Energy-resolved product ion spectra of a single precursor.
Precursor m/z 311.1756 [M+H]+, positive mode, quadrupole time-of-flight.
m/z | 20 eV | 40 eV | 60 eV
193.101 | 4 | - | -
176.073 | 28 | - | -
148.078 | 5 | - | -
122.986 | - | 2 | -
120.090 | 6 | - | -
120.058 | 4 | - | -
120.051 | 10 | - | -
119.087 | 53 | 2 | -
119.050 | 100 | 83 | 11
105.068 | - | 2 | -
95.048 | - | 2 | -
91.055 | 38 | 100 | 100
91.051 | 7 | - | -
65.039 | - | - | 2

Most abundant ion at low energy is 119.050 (C8H7O+); at high energy it is 91.055 (C7H7+).
1. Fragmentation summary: 176.073 C10H10NO2+, 119.087 C9H11+, 119.050 C8H7O+, 91.055 C7H7+
2. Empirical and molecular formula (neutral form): C19H22N2O2
3. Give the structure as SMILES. c1ccc(C)c(C(=O)NCC(=O)NC(CC)c2ccccc2)c1
